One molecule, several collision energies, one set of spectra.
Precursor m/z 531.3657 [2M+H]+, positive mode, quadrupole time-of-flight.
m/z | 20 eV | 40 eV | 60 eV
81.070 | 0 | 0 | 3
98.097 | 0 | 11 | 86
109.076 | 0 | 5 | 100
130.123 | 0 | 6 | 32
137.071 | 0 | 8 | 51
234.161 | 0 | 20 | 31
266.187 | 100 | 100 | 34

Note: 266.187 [C14H24N3O2+] is the top peak at low CE, replaced by 109.076 [C6H9N2+] once the energy is high.
FRAGMENTS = 266.187 C14H24N3O2+; 234.161 C13H20N3O+; 137.071 C7H9N2O+; 130.123 C7H16NO+; 109.076 C6H9N2+; 98.097 C6H12N+
FORMULA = C14H23N3O2
SMILES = COC1CCCN(C(=O)Cc2c(C)n[nH]c2C)CC1
